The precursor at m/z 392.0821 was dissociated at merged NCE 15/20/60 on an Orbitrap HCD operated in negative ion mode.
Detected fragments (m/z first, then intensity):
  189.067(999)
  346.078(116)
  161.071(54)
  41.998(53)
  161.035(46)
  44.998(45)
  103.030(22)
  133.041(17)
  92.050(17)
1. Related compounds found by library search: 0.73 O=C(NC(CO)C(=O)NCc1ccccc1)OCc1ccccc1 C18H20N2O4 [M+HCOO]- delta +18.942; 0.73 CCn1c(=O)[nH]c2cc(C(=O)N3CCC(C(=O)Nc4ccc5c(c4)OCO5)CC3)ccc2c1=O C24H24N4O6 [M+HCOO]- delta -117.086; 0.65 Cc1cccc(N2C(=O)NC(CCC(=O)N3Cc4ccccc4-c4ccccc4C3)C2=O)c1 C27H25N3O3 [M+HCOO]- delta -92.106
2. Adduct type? [M+HCOO]-
3. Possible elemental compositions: C17H15ClFN3O2 (+0.6 ppm), C15H11F2N5O3 (+2.6 ppm), C15H19F2NO2S2 (+3.9 ppm), C13H8F3N9 (-4.5 ppm); 38 CHNOPSFCl formulas within 5 ppm
4. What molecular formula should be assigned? C17H15ClFN3O2
5. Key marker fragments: 41.998 = cyanate
6. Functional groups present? amide; lactam; benzene ring; pyridine; aryl fluoride; aryl chloride
7. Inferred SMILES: O=C(NCc1cccnc1)C1CC(=O)N(c2ccc(Cl)c(F)c2)C1
8. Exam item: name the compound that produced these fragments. EiM08-09420
